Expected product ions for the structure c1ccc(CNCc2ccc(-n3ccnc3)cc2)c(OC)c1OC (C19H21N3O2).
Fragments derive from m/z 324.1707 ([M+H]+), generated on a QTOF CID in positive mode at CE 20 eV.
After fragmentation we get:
324.171 : 74 "C19H22N3O2+" | 172.088 : 3 "C10H10N3+" | 157.077 : 22 "C10H9N2+" | 151.076 : 100 "C9H11O2+" | 136.052 : 41
